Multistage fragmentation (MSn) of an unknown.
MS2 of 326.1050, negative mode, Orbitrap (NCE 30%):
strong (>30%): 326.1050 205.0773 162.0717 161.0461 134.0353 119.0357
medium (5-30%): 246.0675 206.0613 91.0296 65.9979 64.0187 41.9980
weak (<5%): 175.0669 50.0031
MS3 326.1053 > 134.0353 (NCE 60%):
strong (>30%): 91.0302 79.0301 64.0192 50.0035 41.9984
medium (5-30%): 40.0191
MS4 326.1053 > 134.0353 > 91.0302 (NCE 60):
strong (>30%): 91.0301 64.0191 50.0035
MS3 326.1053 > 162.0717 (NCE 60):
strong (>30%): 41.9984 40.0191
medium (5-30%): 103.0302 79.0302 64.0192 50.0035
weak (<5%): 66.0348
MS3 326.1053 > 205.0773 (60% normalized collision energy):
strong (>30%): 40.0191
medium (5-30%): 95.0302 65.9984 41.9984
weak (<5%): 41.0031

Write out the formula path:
C16H13FN5O2- -(C10H9FN2O)-> C6H4N3O- -(CHNO)-> C5H3N2-
C16H13FN5O2- -(C6H4N4O2)-> C10H9FN-
How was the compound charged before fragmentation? [M-H]-
Molecular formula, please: C16H14FN5O2
Give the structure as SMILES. CC(NC(=O)Cc1nnc(-c2cnccn2)o1)c1ccc(F)cc1
Library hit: N-[1-(4-FLUOROPHENYL)ETHYL]-2-[5-(PYRAZIN-2-YL)-1,3,4-OXADIAZOL-2-YL]ACETAMIDE
